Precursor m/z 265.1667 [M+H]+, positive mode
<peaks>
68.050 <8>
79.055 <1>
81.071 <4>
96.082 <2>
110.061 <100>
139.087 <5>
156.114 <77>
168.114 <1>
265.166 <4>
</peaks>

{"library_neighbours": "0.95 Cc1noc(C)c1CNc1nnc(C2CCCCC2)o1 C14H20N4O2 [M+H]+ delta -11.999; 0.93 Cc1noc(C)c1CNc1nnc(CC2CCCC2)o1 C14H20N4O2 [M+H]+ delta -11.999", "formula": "C13H20N4O2", "smiles": "Cc1noc(C)c1CNc1nnc(CCC(C)C)o1", "instrument": "Bruker timsTOF Pro 2", "collision_energy": "stepped 20/40/60 eV", "ccs": "167.4"}
